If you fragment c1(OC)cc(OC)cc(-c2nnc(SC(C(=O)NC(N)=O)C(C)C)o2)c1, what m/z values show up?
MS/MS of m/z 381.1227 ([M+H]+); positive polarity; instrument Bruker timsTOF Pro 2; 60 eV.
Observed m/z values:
77.039 : 35; 83.049 : 22; 92.027 : 18; 103.042 : 10; 107.013 : 31; 107.049 : 34
109.066 : 17; 122.037 : 100; 133.052 : 16; 134.061 : 16; 137.060 : 47; 148.040 : 10
163.061 : 10; 163.063 : 39; 165.055 : 25; 204.091 : 19
CCS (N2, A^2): 194.8
